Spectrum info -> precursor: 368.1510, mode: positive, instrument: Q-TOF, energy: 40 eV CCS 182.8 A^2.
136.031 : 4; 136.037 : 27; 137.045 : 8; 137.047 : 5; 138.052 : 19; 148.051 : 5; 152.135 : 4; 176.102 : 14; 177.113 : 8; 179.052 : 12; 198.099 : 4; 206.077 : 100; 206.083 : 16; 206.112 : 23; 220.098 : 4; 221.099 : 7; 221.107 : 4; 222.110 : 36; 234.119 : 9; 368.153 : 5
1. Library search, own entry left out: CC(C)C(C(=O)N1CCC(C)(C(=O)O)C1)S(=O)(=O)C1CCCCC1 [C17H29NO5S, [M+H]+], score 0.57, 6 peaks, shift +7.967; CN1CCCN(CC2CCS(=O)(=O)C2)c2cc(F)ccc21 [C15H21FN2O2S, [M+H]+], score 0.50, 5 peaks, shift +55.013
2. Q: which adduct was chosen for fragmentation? [M+Na]+
3. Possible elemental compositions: C16H27NO5S (+2.3 ppm), C17H20FN5O2 (+4.9 ppm), C14H26F3NO3S (+9.4 ppm); 47 CHNOPSFCl formulas within 10 ppm
4. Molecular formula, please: C16H27NO5S
5. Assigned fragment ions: 222.110 C10H17NNaO3+, 206.077 C9H13NNaO3+, 136.037 C5H7NNaO2+
6. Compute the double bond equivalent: 4
7. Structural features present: carboxylic acid; amide; sulfone; pyrrolidine
8. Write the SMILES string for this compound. CC(C)C(C(=O)N1CCC(C(=O)O)C1)S(=O)(=O)C1CCCCC1
